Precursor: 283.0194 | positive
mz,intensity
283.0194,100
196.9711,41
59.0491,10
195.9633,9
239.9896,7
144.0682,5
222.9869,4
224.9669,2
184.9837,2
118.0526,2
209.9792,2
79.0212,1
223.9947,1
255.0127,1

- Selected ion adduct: [M+H]+
- So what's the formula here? C10H11BrN4O
- Which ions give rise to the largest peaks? 59.0491 C3H7O+
- Structure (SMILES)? COCCn1cc(-c2cncc(Br)c2)nn1
- Instrument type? Orbitrap ID-X
- Which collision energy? NCE 20
